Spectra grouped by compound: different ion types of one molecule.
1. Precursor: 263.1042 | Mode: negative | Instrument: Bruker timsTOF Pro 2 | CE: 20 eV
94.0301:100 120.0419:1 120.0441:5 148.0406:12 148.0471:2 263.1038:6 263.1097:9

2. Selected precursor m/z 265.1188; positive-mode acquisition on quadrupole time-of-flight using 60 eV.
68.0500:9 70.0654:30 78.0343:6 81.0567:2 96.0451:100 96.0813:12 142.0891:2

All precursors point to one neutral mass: 264.1115 from 263.1042 as [M-H]-, 264.1115 from 265.1188 as [M+H]+.
1. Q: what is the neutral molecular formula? C13H16N2O4
2. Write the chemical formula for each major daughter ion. from the [M-H]- precursor, 148.0406 C8H6NO2-, 120.0441 C7H6NO-, 94.0301 C5H4NO-
3. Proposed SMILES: CC(Oc1cccnc1)C(=O)N1CCCC1C(=O)O
4. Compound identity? (2R)-1-[2-(pyridin-3-yloxy)propanoyl]pyrrolidine-2-carboxylic acid
